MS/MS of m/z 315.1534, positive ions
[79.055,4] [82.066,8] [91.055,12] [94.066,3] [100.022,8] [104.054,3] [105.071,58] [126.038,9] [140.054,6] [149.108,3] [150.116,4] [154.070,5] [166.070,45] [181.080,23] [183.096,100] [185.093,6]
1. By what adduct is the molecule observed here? [M+H]+
2. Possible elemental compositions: C18H22N2OS (+2.7 ppm), C8H20F2N8OS (+3.9 ppm), C14H28ClFO2S (-6.8 ppm), C12H22ClF3N4 (-7.6 ppm), C15H18N6O2 (-9.6 ppm); 40 CHNOPSFCl formulas within 10 ppm
3. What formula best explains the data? C18H22N2OS
4. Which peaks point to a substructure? 91.055 = benzyl/tropylium
5. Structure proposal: Cc1csc(C2CCN(C(=O)CCc3ccccc3)CC2)n1
6. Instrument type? Bruker timsTOF Pro 2
7. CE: 40 eV
8. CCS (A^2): 166.4
